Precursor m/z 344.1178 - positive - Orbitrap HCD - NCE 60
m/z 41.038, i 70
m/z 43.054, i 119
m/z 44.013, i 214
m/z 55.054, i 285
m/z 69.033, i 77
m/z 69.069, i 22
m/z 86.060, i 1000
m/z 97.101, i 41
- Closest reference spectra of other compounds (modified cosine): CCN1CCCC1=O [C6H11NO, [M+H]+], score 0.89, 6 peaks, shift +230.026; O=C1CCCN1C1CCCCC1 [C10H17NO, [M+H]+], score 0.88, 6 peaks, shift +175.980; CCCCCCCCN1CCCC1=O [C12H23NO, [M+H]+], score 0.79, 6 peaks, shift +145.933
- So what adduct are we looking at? [M+H]+
- Elemental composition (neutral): C17H23Cl2NO2
- Exercise: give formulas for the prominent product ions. 86.060 C4H8NO+; 69.033 C4H5O+; 55.054 C4H7+; 44.013 CH2NO+; 43.054 C3H7+
- Library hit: N-cycloheptyl-4-(2,4-dichlorophenoxy)butanamide
- Connectivity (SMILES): O=C(CCCOc1ccc(Cl)cc1Cl)NC1CCCCCC1
